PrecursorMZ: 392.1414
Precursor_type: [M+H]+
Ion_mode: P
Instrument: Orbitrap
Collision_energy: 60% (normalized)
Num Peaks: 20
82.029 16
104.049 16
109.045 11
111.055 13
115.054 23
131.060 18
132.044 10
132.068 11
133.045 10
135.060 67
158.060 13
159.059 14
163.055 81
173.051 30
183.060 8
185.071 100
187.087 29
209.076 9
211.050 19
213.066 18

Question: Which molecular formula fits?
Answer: C22H18FN3O3
Question: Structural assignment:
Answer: NC(=O)c1cccc(Oc2ccc(NC(=O)C3CC3c3ccc(F)cc3)cn2)c1
